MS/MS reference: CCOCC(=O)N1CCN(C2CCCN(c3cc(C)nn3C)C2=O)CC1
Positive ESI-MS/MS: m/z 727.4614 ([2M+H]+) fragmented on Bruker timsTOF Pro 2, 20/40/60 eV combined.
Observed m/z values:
364.2343|1.000 "C18H30N5O3+"
164.1192|0.393 "C9H14N3+"
290.2001|0.032 "C15H24N5O+"
225.1593|0.023 "C12H21N2O2+"
